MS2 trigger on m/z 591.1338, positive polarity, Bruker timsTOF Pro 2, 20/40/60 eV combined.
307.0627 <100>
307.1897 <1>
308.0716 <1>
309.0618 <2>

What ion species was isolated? [2M+Na]+. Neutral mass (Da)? 284.0728. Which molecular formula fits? C13H14ClFN2O2.
